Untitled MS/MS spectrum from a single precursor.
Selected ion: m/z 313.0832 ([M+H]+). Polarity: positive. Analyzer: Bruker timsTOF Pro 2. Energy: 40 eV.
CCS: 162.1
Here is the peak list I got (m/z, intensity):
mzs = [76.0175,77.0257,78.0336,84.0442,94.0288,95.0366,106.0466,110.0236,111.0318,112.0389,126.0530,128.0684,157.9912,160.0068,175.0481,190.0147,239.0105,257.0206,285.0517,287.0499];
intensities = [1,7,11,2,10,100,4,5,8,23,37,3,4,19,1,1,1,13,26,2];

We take [M+H]+, so the intact neutral weighs 313.0832 - 1.0073 = 312.0759 Da.
formula_candidates=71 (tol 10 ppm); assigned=C11H15F3N2O3S; error=+1.2 ppm; rdbe=4
Fragment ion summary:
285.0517 C9H12F3N2O3S+, loss of ethylene (C2H4)
257.0206 C7H8F3N2O3S+, loss of C4H8
160.0068 C5H6NO3S+, loss of C6H10F3N
157.9912 C5H4NO3S+, loss of C6H12F3N
126.0530 C4H7F3N+, loss of C7H9NO3S
95.0366 C5H5NO+, loss of C6H11F3NO2S
94.0288 C5H4NO+, loss of C6H12F3NO2S
78.0336 C5H4N+, loss of C6H12F3NO3S
77.0257 C5H3N+, loss of C6H13F3NO3S
Each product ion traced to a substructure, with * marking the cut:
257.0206 *Oc1ccc(S(=O)(=O)N(*)CC(F)(F)F)cn1
160.0068 *Oc1ccc(S(*)(=O)=O)cn1
157.9912 *Oc1ccc(S(*)(=O)=O)cn1
126.0530 *N(CC)CC(F)(F)F
Everything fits 6-ethoxy-N-ethyl-N-(2,2,2-trifluoroethyl)pyridine-3-sulfonamide, C11H15F3N2O3S, SMILES CCOc1ccc(S(=O)(=O)N(CC)CC(F)(F)F)cn1.
Some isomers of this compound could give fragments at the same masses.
